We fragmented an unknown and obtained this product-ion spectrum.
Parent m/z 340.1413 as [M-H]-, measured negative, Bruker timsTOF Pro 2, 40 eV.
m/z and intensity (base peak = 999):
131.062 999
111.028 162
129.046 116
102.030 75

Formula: C17H19N5O3
Smiles: Cn1cc(OC2COCC2NC(=O)Cn2cc3ccccc3n2)cn1
